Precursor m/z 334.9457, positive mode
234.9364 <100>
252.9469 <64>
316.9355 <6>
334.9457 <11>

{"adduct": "[M+H]+", "formula": "C8H7IN4OS", "neutral_losses": "H2O (water) to 316.9355", "groups": "amide, pyrazole, thiazole", "smiles": "Cn1cc(I)c(C(=O)Nc2nccs2)n1", "instrument": "Orbitrap ID-X", "collision_energy": "NCE 30"}
